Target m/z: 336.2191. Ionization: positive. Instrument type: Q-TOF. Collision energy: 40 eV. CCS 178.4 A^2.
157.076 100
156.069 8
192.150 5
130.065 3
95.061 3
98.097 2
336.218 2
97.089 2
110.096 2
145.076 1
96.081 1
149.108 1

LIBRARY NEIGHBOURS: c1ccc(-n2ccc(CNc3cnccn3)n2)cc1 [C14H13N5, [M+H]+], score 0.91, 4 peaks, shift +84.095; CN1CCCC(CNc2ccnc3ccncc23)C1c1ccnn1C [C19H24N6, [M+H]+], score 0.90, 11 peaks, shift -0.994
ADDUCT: [M+H]+
NEUTRAL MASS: 335.2110
CANDIDATE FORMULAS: C20H25N5 (+2.5 ppm), C14H27F2N5O2 (-4.3 ppm), C17H29N5S (-7.6 ppm), C13H30N5O3P (+9.5 ppm); 17 CHNOPSFCl formulas within 10 ppm
FORMULA: C20H25N5
PRECURSOR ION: C20H26N5+
FRAGMENTS: 192.150 C11H18N3+, 157.076 C10H9N2+, 156.069 C10H8N2+
RDBE: 11
SMILES: CN1CCCC(CNc2ccnc3ccccc23)C1c1ccnn1C
